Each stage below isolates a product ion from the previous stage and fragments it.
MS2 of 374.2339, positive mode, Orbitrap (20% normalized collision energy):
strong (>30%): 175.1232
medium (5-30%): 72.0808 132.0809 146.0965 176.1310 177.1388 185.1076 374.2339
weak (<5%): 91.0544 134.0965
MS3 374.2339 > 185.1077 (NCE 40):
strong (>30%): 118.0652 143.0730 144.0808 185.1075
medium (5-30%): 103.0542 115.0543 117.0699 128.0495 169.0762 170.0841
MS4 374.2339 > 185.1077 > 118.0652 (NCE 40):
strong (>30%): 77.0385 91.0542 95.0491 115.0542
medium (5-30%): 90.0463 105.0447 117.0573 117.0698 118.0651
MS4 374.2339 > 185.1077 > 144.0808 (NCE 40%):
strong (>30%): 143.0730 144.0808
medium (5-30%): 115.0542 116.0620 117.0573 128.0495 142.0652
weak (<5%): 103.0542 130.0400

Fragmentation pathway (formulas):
C23H28N5+ -(C11H15N3)-> C12H13N2+ -(C4H5N)-> C8H8N+
C23H28N5+ -(C11H15N3)-> C12H13N2+ -(C2H3N)-> C10H10N+
Q: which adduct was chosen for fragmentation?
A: [M+H]+
Q: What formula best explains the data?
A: C23H27N5
Q: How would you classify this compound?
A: Organoheterocyclic compounds > Azoles > Pyrazoles
Q: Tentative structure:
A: Cc1nn(-c2ccccc2)c(C)c1C=NN1CCN(Cc2ccccc2)CC1
Q: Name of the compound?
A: SANT-1
